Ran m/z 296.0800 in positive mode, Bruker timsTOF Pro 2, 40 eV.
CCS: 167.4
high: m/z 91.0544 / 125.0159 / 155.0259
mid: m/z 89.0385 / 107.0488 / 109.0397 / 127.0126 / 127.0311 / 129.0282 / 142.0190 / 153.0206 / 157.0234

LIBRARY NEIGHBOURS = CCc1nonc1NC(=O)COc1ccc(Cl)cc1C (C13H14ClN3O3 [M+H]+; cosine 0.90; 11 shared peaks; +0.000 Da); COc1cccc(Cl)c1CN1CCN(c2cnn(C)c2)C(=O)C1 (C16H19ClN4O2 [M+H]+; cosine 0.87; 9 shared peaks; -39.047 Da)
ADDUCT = [M+H]+
NEUTRAL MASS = 295.0724
FORMULA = C13H14ClN3O3
FRAGMENTS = 155.0259 C8H8ClO+; 127.0311 C7H8Cl+; 125.0159 C7H6Cl+; 107.0488 C7H7O+; 91.0544 C7H7+; 89.0385 C7H5+
GROUPS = amide, benzene ring, aryl chloride
SMILES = CCc1nonc1NC(=O)COc1ccc(Cl)c(C)c1
